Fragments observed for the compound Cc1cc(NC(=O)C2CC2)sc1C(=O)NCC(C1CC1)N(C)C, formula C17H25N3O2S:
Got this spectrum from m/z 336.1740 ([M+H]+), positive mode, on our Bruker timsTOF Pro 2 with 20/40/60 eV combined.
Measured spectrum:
- 30-100%: 140.0169 [C6H6NOS+], 208.0431 [C10H10NO2S+], 291.1166 [C15H19N2O2S+]
- 5-30%: 85.0106, 142.0135, 336.1743 [C17H26N3O2S+]
- 0-5%: 69.0334 [C4H5O+], 112.0219 [C5H6NS+], 210.0399, 293.1142
